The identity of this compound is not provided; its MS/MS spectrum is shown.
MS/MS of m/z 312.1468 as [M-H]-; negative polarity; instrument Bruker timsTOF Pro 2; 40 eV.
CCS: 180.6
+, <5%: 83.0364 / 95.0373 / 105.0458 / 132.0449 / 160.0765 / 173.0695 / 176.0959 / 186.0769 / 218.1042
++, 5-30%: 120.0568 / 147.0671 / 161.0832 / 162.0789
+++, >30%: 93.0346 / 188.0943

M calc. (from [M-H]-): 312.1468 + 1.0073 = 313.1541 Da
25 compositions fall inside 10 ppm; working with C16H19N5O2 (+0.6 ppm; RDBE 10).
Observed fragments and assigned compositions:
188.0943 C9H10N5-, loss of C7H8O2
162.0789 C7H8N5-, loss of C9H10O2
161.0832 C8H9N4-, loss of C8H9NO2
147.0671 C7H7N4-, loss of C9H11NO2
93.0346 C6H5O-, loss of C10H13N5O
Bond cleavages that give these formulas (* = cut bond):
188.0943 *C(*)CNc1cc(CC)nc2ncnn12
162.0789 *Nc1cc(CC)nc2ncnn12
147.0671 *c1cc(CC)nc2ncnn12
93.0346 *Oc1ccccc1
Top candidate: 1-({5-ethyl-[1,2,4]triazolo[1,5-a]pyrimidin-7-yl}amino)-3-phenoxypropan-2-ol, C16H19N5O2, SMILES CCc1cc(NCC(O)COc2ccccc2)n2ncnc2n1
